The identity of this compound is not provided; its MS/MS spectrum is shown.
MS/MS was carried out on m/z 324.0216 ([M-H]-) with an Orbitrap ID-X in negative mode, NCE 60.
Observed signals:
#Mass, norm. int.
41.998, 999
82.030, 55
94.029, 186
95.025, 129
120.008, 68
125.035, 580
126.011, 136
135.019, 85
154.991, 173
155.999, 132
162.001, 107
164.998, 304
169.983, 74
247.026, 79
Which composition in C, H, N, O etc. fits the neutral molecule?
C13H12ClN3O3S
What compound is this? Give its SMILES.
O=C(CSCc1cc(=O)[nH]c(=O)[nH]1)Nc1ccc(Cl)cc1
